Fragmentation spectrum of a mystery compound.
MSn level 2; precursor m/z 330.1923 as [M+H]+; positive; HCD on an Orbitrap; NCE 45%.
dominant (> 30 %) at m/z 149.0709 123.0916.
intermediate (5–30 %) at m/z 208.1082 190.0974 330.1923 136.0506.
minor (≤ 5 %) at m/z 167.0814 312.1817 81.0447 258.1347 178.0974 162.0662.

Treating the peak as [M+H]+ leaves a neutral of 330.1923 - 1.0073 = 329.1850 Da.
Within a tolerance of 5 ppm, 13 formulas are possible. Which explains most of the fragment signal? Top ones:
C13H28FNO7 +0.1 ppm, 2%
C17H23N5O2 -0.5 ppm, 100%
C9H25ClFN9O -1.3 ppm, 11%
C12H24ClN9 +2.1 ppm, 34%
C14H24FN5O3 -3.9 ppm, 92%
With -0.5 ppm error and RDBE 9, C17H23N5O2 fits the fragments better than the alternatives.
Interpretation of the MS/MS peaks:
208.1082 C10H14N3O2+, loss of C7H10N2
190.0974 C10H12N3O+, loss of C7H12N2O
149.0709 C8H9N2O+, loss of C9H15N3O
136.0506 C6H6N3O+, loss of C11H18N2O
123.0916 C7H11N2+, loss of C10H13N3O2
Substructure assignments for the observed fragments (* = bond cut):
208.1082 *C(=O)Nc1cc(C2CCCOC2)nn1C
149.0709 *C(=O)c1cnc2n1CCCC2
123.0916 *c1cnc2n1CCCC2
Identity: N-[1-methyl-3-(oxan-3-yl)-1H-pyrazol-5-yl]-5H,6H,7H,8H-imidazo[1,2-a]pyridine-3-carboxamide, C17H23N5O2, structure Cn1nc(C2CCCOC2)cc1NC(=O)c1cnc2n1CCCC2.
